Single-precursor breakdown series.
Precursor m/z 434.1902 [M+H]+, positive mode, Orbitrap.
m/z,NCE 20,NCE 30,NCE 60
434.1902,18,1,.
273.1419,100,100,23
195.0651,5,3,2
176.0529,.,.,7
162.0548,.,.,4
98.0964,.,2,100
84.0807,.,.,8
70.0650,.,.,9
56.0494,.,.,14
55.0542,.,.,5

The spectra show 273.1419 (C16H21N2S+) as the strongest signal at low energy, with 98.0964 (C6H12N+) taking its place at high energy.
{"formula": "C25H27N3O2S", "smiles": "O=c1ccc2ccc(OCCCCN3CCN(c4cccc5sccc45)CC3)cc2[nH]1", "name": "Brexpiprazole"}
